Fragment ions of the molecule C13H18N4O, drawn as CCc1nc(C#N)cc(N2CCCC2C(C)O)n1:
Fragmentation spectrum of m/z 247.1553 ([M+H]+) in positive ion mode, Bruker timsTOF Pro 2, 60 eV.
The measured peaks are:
**intense** 105.0454 [C6H5N2+], 132.0568 [C7H6N3+], 173.0832 [C9H9N4+]
**moderate** 79.0297, 92.0376, 93.0327, 106.0407 [C5H4N3+], 106.0530 [C6H6N2+], 118.0408 [C6H4N3+], 119.0488, 145.0522 [C7H5N4+], 146.0722 [C8H8N3+], 147.0796, 158.0598, 201.1148 [C11H13N4+]
**faint** 120.0581 [C6H6N3+]
CCS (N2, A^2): 159.9
